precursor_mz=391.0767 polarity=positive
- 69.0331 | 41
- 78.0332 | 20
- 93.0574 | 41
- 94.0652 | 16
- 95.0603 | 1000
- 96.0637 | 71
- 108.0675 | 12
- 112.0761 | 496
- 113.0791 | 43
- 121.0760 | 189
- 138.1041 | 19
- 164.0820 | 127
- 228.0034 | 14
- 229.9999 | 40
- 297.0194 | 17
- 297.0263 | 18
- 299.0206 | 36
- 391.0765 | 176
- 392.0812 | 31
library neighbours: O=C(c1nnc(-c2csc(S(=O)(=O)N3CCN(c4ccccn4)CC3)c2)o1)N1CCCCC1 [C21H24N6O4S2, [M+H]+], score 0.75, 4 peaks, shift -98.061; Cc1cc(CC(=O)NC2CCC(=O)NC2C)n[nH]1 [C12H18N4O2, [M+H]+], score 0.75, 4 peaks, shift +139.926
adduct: [M+H]+
formula: C17H19BrN4O2
fragments: 164.0820 C8H10N3O+; 121.0760 C7H9N2+; 112.0761 C6H10NO+; 95.0603 C5H7N2+; 69.0331 C4H5O+
smiles: O=C(NCCNc1ccncc1)C1CCOC1c1cncc(Br)c1
name: rac-(2R,3R)-2-(5-bromopyridin-3-yl)-N-{2-[(pyridin-4-yl)amino]ethyl}oxolane-3-carboxamide
instrument: Bruker timsTOF Pro 2
collision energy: 40 eV
ccs: 183.8
